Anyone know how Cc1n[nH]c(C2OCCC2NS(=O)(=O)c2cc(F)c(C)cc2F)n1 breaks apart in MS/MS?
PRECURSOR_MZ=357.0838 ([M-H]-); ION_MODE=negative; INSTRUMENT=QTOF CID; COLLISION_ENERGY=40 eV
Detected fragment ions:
77.9654, 8.9
82.0411, 24.7
107.0302, 21.1
110.0361, 77.0
112.0516, 33.0
127.0365, 100.0
149.0524, 23.2
167.0936, 15.9
173.0084, 7.4
174.0471, 19.6
190.9992, 10.3
206.0099, 36.6
217.0909, 18.0
228.0821, 8.2
243.1056, 11.9
337.0775, 31.6
Collision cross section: 176.4
